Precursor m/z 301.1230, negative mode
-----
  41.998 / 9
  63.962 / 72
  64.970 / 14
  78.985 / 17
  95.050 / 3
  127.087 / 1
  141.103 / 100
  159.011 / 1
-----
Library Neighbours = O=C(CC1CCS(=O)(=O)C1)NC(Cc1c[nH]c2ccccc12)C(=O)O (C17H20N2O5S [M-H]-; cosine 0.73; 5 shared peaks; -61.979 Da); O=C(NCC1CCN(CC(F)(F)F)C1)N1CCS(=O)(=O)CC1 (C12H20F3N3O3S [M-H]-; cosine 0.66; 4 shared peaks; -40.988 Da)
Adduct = [M-H]-
Candidate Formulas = C13H22N2O4S (+0.8 ppm), C16H19ClN4 (+1.5 ppm), C12H20FN4O2P (-1.7 ppm), C13H20ClFN4O (-2.3 ppm); 19 CHNOPSFCl formulas within 5 ppm
Formula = C13H22N2O4S
Fragments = 78.985 CH3O2S-; 64.970 HO2S-; 63.962 O2S-
Groups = amide; sulfone
Name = N'-[2-(1,1-dioxidotetrahydro-3-thienyl)acetyl]cyclohexanecarbohydrazide
Smiles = O=C(CC1CCS(=O)(=O)C1)NNC(=O)C1CCCCC1
Instrument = Orbitrap ID-X
Collision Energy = NCE 60
